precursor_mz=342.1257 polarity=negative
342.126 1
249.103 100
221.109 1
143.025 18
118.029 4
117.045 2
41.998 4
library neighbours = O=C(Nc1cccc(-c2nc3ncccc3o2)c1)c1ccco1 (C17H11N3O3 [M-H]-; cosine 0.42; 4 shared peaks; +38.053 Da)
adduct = [M-H]-
candidate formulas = C15H23Cl2N5 (-0.2 ppm), C13H19ClFN7O (+1.8 ppm), C21H17N3O2 (+2.6 ppm), C11H15F2N9O2 (+3.8 ppm); 30 CHNOPSFCl formulas within 5 ppm
formula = C21H17N3O2
precursor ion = C21H16N3O2-
fragments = 118.029 C7H4NO-; 41.998 CNO-
name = 3,5-dimethyl-N-[4-([1,3]oxazolo[4,5-b]pyridin-2-yl)phenyl]benzamide
smiles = Cc1cc(C)cc(C(=O)Nc2ccc(-c3nc4ncccc4o3)cc2)c1
instrument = Orbitrap ID-X
collision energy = NCE 60%
